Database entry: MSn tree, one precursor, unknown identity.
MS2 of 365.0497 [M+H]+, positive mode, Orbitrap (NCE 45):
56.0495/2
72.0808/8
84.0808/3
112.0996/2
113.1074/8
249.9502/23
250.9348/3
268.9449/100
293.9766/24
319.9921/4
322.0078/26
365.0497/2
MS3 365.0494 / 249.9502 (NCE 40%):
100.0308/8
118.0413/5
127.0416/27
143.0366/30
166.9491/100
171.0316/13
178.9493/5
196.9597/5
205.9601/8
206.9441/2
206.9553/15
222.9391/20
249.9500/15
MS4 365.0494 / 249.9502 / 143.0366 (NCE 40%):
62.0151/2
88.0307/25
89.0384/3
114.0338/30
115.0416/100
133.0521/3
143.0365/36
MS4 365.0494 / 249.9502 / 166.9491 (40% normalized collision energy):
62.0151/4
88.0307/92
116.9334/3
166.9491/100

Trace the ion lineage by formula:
C16H18BrN2O3+, minus C6H13NO gives C10H5BrNO2+, minus CBrO gives C9H5NO+
Molecular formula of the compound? C16H17BrN2O3. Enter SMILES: CCN1CCN(C(=O)c2cc3cc(Br)ccc3oc2=O)CC1.
